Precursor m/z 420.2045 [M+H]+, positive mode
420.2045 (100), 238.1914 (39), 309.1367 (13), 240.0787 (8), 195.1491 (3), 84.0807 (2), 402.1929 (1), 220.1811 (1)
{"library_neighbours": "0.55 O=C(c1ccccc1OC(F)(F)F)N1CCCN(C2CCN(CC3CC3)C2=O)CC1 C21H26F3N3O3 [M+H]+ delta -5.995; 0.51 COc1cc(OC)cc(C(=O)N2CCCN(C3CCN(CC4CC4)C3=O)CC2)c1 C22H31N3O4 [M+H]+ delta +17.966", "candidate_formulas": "C21H30N3O4P (-0.4 ppm), C22H30ClN3O3 (-0.8 ppm), C23H25N5O3 (+3.5 ppm); 55 CHNOPSFCl formulas within 5 ppm", "formula": "C22H30ClN3O3", "fragments": "309.1367 C16H22ClN2O2+, 240.0787 C12H15ClNO2+, 238.1914 C13H24N3O+", "smiles": "C1CCN(C2CCN(CC3CC3)C2=O)CCN1C(=O)Cc1ccc(OC)c(Cl)c1", "name": "3-{4-[2-(3-CHLORO-4-METHOXYPHENYL)ACETYL]-1,4-DIAZEPAN-1-YL}-1-(CYCLOPROPYLMETHYL)PYRROLIDIN-2-ONE", "instrument": "Orbitrap ID-X", "collision_energy": "20% (normalized)"}
